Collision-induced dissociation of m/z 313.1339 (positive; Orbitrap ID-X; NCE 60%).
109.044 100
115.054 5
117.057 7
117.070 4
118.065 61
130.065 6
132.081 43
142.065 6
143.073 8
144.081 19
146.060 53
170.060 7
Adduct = [M+H]+
Neutral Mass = 312.1274
Formula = C18H17FN2O2
Fragments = 146.060 C9H8NO+, 118.065 C8H8N+, 109.044 C7H6F+
Diagnostic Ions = 130.065 = indolylmethyl (quinolinium), 109.044 = fluorobenzyl
Smiles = O=C(O)C(Cc1c[nH]c2ccccc12)NCc1ccccc1F
Name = N-(2-fluorobenzyl)tryptophan
